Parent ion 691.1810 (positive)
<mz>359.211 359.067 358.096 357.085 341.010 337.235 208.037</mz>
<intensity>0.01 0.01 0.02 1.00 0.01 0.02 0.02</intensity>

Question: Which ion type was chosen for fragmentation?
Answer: [2M+Na]+
Question: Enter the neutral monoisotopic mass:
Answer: 334.0963
Question: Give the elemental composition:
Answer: C14H17F3N2O2S
Question: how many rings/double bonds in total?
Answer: 6
Question: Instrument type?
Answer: Bruker timsTOF Pro 2
Question: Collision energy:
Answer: 40 eV
Question: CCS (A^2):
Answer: 244.2
